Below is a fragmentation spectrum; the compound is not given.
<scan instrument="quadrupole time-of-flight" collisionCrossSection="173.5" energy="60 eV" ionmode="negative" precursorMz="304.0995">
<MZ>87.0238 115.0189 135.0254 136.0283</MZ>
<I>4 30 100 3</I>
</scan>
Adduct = [M-H]-
Neutral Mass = 305.1063
Precursor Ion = C16H15FNO4-
Fragments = 135.0254 C8H4FO-; 115.0189 C8H3O-; 87.0238 C7H3-
Formula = C16H16FNO4
Rdbe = 9
Groups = carboxylic acid; amide; benzene ring; furan; aryl fluoride
Smiles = CC(CN(C(=O)c1cc2cc(F)ccc2o1)C1CC1)C(=O)O
